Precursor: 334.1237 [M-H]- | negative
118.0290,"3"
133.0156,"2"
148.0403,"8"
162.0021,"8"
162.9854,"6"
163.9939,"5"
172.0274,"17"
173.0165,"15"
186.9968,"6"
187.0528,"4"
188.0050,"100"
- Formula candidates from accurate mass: C16H21N3O3S (+1.8 ppm), C12H20F2N5O2P (-3.9 ppm), C12H23ClN5O2P (+9.5 ppm); 59 CHNOPSFCl formulas within 10 ppm
- Write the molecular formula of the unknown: C16H21N3O3S
- What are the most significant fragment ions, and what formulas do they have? 173.0165 C9H5N2S-
- Resolved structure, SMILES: COc1ccc(-c2csc(NC(=O)NC(C)(C)C)n2)c(OC)c1
- What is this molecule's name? 3-tert-butyl-1-[4-(2,4-dimethoxyphenyl)-1,3-thiazol-2-yl]urea
- Instrument: Bruker timsTOF Pro 2
- Energy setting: 60 eV
- Collision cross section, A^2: 190.7
